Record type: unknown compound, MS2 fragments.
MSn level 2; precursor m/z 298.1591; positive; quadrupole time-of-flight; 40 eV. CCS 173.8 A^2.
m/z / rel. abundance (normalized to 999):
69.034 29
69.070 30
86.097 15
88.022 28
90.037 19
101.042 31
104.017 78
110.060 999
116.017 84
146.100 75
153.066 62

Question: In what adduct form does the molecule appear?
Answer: [M+H]+
Question: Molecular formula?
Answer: C14H23N3O2S
Question: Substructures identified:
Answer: urea, thioether
Question: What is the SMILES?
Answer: Cc1oc(CNC(=O)N2CCSC(C(C)C)C2)nc1C
